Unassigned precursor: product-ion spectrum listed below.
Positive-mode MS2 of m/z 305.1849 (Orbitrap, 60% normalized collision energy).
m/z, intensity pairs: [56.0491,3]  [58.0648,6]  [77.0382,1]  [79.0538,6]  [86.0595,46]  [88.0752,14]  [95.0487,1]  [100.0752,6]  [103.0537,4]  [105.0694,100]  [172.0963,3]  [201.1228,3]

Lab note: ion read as [M+H]+, so M = 305.1849 - 1.0073 = 304.1776 Da.
How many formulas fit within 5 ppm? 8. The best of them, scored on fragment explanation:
C11H25N6O2P -0.1 ppm, 95%
C10H21FN8O2 +1.6 ppm, 95%
C15H26F2N2S -2.8 ppm, 60%
C17H24N2O3 -3.5 ppm, 100%
C15H23F3N2O +4.5 ppm, 95%
Fragment-based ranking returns C17H24N2O3; error = -3.5 ppm, RDBE = 7.
Annotated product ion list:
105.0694 C8H9+, loss of C9H16N2O3
103.0537 C8H7+, loss of C9H18N2O3
100.0752 C5H10NO+, loss of C12H15NO2; methylene-morpholinium
88.0752 C4H10NO+, loss of C13H15NO2
86.0595 C4H8NO+, loss of C13H17NO2
79.0538 C6H7+, loss of C11H18N2O3
58.0648 C3H8N+, loss of C14H17NO3
Matched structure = 2-(morpholine-4-carbonyl)-4-(1-phenylethyl)morpholine, C17H24N2O3, C(C)(c1ccccc1)N1CCOC(C(=O)N2CCOCC2)C1
